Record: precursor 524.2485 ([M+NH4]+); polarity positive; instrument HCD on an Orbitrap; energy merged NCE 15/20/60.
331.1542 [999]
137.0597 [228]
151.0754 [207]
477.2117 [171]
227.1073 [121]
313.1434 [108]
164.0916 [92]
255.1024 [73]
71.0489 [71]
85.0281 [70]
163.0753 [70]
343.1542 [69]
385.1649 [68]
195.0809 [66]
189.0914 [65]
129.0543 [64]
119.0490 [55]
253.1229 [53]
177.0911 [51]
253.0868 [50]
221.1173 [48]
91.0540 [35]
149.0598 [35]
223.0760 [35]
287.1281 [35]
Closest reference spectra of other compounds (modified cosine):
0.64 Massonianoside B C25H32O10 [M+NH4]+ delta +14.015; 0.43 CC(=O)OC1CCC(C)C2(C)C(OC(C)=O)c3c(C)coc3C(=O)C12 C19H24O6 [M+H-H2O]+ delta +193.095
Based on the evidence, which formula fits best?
C26H34O10
Origin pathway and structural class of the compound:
Shikimates and Phenylpropanoids > Lignans
Identify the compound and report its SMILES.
COc1cc(C2Oc3c(OC)cc(CCCO)cc3C2CO)ccc1OC1OC(C)C(O)C(O)C1O
Identify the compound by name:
Icariside E4
Where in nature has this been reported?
Acer truncatum, Acer saccharum
